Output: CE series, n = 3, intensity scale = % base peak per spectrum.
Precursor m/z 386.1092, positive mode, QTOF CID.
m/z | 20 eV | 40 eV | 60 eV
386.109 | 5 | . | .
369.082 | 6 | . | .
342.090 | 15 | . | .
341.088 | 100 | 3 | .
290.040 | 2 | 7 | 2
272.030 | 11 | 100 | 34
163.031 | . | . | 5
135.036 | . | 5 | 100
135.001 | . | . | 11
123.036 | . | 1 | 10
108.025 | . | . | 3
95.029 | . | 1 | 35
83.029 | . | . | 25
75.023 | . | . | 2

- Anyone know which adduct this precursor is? [M+H]+
- Key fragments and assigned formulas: 341.088 C17H14FN4OS+; 272.030 C13H7FN3OS+; 135.001 C6H3N2S+; 95.029 C6H4F+
- Neutral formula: C18H16FN5O2S
- Structure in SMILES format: NC(=O)C1CCCN1C(=O)c1nc(-c2cccs2)n(-c2ccc(F)cc2)n1
